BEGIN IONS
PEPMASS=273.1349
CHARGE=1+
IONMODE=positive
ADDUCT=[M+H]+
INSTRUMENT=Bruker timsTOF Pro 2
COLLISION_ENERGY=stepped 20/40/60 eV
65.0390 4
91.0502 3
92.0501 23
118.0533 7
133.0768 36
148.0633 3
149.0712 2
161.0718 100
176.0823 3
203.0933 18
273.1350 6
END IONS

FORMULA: C14H16N4O2
SMILES: CC(C)c1nc(Cn2c(=O)n(C)c3ccccc32)no1
NAME: 1-methyl-3-{[5-(propan-2-yl)-1,2,4-oxadiazol-3-yl]methyl}-2,3-dihydro-1H-1,3-benzodiazol-2-one
